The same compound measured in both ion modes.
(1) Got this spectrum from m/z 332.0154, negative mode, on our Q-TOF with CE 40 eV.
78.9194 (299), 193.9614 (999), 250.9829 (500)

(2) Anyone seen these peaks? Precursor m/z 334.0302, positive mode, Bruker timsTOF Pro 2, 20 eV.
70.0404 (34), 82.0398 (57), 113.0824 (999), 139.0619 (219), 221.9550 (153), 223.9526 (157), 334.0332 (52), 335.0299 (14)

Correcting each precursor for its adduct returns 333.0227 from 332.0154 as [M-H]-, 333.0229 from 334.0302 as [M+H]+.
- What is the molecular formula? C13H12BrN5O
- Which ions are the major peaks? from the [M+H]+ precursor, 221.9550 C9H5BrNO+; 139.0619 C5H7N4O+; 113.0824 C4H9N4+; 82.0398 C3H4N3+; 70.0404 C2H4N3+
- Suggested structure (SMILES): CN(Cc1nnc[nH]1)C(=O)c1cc2cc(Br)ccc2[nH]1
